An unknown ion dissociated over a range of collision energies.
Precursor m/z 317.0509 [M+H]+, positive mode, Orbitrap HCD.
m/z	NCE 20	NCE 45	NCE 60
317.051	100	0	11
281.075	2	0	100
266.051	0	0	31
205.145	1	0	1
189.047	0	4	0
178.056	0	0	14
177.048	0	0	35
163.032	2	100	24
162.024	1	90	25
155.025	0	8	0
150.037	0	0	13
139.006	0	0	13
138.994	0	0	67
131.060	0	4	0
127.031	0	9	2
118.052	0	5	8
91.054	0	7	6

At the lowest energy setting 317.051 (C16H14ClN2OS+) is the base peak; at the highest, 281.075 (C16H13N2OS+) is.
{"fragments": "281.075 C16H13N2OS+; 266.051 C15H10N2OS+; 178.056 C9H10N2S+; 177.048 C9H9N2S+; 163.032 C8H7N2S+; 162.024 C8H6N2S+; 138.994 C7H4ClO+", "formula": "C16H13ClN2OS", "smiles": "Cc1cc(C)c2c(N)c(C(=O)c3cccc(Cl)c3)sc2n1"}
